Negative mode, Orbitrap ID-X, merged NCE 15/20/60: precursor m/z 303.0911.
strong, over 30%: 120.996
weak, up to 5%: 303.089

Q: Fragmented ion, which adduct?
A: [M-H]-
Q: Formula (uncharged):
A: C13H20O6S
Q: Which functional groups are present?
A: carboxylic acid, lactone, ketone, alcohol, thioether
Q: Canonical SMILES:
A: CC1CCC(=O)CC(SCC(O)C(=O)O)CCC(=O)O1
Q: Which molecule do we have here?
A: 2-hydroxy-3-(10-methyl-2,7-dioxooxecan-5-yl)sulfanylpropanoic acid
